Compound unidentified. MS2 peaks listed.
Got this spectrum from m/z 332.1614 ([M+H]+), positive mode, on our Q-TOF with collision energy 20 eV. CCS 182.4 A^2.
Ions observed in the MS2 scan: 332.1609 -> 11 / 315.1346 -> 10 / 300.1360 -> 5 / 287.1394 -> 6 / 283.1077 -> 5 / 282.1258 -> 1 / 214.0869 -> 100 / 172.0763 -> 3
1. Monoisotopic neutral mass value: 331.1532
2. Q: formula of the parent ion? C17H22N3O4+
3. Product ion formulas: 315.1346 C17H19N2O4+, 300.1360 C16H18N3O3+, 287.1394 C16H19N2O3+, 283.1077 C16H15N2O3+, 214.0869 C13H12NO2+
4. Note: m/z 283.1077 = C16H15N2O3+
5. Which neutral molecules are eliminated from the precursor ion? H3N (ammonia) to 315.1346; CH4O (methanol) to 300.1360; CH3NO (formamide (or NH3 + CO)) to 287.1394
6. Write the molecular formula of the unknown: C17H21N3O4
7. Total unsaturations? 9
8. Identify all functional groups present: amide, methoxy, benzene ring
9. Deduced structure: COCC(NC(=O)CCc1ncc(-c2ccc(C)cc2)o1)C(N)=O
